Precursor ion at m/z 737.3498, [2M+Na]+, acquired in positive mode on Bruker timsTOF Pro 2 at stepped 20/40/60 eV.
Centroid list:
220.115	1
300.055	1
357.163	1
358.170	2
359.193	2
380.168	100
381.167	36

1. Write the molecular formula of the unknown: C18H23N5O3
